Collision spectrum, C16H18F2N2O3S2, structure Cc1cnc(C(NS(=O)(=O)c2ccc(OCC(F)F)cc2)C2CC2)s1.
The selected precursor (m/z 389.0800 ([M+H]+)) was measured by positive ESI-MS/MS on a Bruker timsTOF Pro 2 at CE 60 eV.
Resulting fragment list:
m/z,Intensity,label
73.012,3,
91.055,2,
104.050,3,
112.022,21,
118.066,5,
119.073,6,
136.022,9,
137.030,100,C7H7NS+
149.030,2,
150.038,77,
152.053,59,
